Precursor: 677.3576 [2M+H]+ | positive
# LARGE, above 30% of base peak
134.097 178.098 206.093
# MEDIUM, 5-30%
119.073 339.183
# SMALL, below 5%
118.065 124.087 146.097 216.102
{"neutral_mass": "338.1743", "formula": "C19H22N4O2", "fragments": "339.183 C19H23N4O2+, 206.093 C10H12N3O2+, 178.098 C9H12N3O+, 134.097 C9H12N+, 119.073 C8H9N+", "smiles": "CCc1ccccc1N1CC(C(=O)N2CCCc3n[nH]cc32)CC1=O", "instrument": "Bruker timsTOF Pro 2", "collision_energy": "60 eV", "ccs": "256.6"}
